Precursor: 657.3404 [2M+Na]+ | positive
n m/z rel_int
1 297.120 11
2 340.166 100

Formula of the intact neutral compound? C17H23N3O3
Sum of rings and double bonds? 8
Which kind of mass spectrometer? Bruker timsTOF Pro 2
Collision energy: 20 eV
Collision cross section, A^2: 251.1
